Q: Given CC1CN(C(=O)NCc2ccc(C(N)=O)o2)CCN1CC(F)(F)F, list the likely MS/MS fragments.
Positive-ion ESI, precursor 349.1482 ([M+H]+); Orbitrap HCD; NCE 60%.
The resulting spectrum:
126.052 -> 100, 58.065 -> 90, 183.110 -> 41, 106.046 -> 28, 84.080 -> 27, 124.039 -> 20, 79.018 -> 11, 56.049 -> 11, 96.044 -> 10, 140.068 -> 10, 42.034 -> 8, 70.028 -> 8, 167.079 -> 6, 209.090 -> 6, 98.084 -> 5, 180.087 -> 4
